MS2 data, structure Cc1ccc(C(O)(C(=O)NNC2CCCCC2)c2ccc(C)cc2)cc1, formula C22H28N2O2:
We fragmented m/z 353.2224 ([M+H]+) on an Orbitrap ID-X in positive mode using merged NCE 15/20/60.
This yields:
# high [above 30% of base peak]
335.2116, 83.0853
# mid [5-30%]
243.1492, 236.1071, 195.1168, 180.0932, 148.0755, 146.0599, 120.0806, 113.1072, 96.0806, 55.0541
